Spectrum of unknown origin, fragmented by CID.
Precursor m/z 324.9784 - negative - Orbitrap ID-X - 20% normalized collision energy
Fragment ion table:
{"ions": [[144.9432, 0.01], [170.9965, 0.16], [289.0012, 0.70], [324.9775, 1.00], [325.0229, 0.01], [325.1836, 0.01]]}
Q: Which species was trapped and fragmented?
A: [M-H]-
Q: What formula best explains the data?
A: C13H8Cl2N2O4
Q: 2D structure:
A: O=C(Nc1ccc([N+](=O)[O-])cc1Cl)c1cc(Cl)ccc1O
Q: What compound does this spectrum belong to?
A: niclosamide
